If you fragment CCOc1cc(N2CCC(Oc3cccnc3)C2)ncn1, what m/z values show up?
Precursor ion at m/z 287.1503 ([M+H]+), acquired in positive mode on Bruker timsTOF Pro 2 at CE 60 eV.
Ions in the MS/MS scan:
65.0374 8
68.0128 8
70.0661 21 (C4H8N+)
78.0340 14 (C5H4N+)
92.0521 13 (C6H6N+)
95.0253 21 (C4H3N2O+)
96.0447 100 (C5H6NO+)
97.0381 9
123.0679 7
124.0507 68 (C5H6N3O+)
164.0853 8
Collision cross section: 169.9
